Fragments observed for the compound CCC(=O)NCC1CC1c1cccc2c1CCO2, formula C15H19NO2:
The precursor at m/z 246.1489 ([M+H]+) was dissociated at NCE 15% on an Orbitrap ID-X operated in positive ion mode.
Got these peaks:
>30%: 173.0963 [C12H13O+], 190.1230 [C12H16NO+]. 5-30%: 70.0650 [C4H8N+], 246.1494 [C15H20NO2+]. <5%: 86.0600 [C4H8NO+], 131.0491 [C9H7O+].
